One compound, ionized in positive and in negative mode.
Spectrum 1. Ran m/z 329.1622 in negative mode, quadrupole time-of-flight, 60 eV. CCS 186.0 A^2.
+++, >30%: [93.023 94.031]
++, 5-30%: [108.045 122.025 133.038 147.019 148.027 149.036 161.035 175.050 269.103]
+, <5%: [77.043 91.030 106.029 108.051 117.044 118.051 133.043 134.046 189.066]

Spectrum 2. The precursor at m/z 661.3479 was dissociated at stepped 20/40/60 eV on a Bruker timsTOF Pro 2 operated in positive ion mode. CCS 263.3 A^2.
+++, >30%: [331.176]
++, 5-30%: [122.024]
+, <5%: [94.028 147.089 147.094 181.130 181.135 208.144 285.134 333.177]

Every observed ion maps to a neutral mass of 330.1695 from 329.1622 as [M-H]-, 330.1703 from 661.3479 as [2M+H]+.
1. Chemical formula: C17H22N4O3
2. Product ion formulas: from the [2M+H]+ precursor, 331.176 C17H23N4O3+; 122.024 C6H4NO2+
3. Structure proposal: C1C(COCC)C(c2cnn(C)c2)CN1C(=O)c1cncc(O)c1
